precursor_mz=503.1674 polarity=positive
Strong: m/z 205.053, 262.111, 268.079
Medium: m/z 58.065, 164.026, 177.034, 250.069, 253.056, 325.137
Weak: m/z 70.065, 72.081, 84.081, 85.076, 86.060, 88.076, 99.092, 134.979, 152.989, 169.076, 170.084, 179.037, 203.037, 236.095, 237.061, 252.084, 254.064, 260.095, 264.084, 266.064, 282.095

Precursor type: [M+H]+. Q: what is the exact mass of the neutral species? 502.1594. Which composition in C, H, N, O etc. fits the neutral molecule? C28H27ClN4OS. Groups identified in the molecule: tertiary amine, aniline nitrogen, benzene ring, pyridine, aryl chloride. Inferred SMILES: c1(C)ccc(NCCN(C)CCNc2ccnc3cc(Cl)ccc23)c2c(=O)c3ccccc3sc12. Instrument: Orbitrap ID-X. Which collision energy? 45% (normalized).
